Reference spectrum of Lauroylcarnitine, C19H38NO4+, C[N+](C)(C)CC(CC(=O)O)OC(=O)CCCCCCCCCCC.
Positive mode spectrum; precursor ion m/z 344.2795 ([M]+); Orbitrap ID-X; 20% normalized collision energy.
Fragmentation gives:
TALL, > 30 %: m/z 85.0283 [C4H5O2+]	344.2794 [C19H38NO4+]
MEDIUM, 5–30 %: m/z 60.0807 [C3H10N+]	285.2065 [C16H29O4+]
SHORT, ≤ 5 %: m/z 183.1745 [C12H23O+]
